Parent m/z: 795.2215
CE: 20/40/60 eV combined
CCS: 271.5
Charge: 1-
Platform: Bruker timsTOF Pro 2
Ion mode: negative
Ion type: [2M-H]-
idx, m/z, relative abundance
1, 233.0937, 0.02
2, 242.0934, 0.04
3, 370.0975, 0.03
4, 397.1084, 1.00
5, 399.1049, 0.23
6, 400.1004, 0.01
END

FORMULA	C20H19ClN4O3
GROUPS	amide, phenol, tertiary amine, benzene ring, piperazine, aryl chloride
SMILES	O=C(c1cccc(O)c1)N1CCN(Cc2nnc(-c3cccc(Cl)c3)o2)CC1
